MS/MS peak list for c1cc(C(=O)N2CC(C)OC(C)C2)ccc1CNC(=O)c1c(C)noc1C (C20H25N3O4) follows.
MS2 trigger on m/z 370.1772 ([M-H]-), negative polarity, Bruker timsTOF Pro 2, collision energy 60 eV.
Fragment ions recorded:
strong (>30%): 123.0204 [C5H3N2O2-] 96.0461 [C5H6NO-] 138.0440 [C6H6N2O2-]
medium (5-30%): 218.1179 [C13H16NO2-] 65.9986 81.0220 [C4H3NO-] 94.0298 [C5H4NO-]
weak (<5%): 78.0343 [C5H4N-] 82.0324 67.0198 [C4H3O-] 184.0777 [C12H10NO-] 109.0421 [C5H5N2O-] 144.0435 169.0543 [C11H7NO-] 81.0461 [C4H5N2-] 69.0344 [C4H5O-]
